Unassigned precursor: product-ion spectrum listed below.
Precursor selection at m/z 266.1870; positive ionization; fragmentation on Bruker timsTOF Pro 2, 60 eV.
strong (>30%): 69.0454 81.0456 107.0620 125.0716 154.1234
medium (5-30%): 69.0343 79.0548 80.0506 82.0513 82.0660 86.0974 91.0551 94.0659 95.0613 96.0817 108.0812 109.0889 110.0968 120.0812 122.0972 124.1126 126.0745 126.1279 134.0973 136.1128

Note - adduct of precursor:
[M+H]+
Monoisotopic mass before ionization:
265.1790
Formula, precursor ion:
C14H24N3O2+
Exercise: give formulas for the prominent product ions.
154.1234 C9H16NO+, 125.0716 C6H9N2O+, 110.0968 C7H12N+, 108.0812 C7H10N+, 107.0620 C6H7N2+, 96.0817 C6H10N+, 81.0456 C4H5N2+, 69.0454 C3H5N2+
Deduce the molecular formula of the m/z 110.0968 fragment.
C7H12N+
Interpret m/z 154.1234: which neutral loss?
C5H8N2O
Assigned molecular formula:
C14H23N3O2
How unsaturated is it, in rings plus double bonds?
5
What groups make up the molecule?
alcohol; tertiary amine; pyrrolidine; pyrazole
SMILES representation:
CC1(C)CN(CC(O)Cn2cccn2)C2COCC21
Compound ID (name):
rac-1-[(3aR,6aS)-3,3-dimethyl-hexahydro-1H-furo[3,4-b]pyrrol-1-yl]-3-(1H-pyrazol-1-yl)propan-2-ol
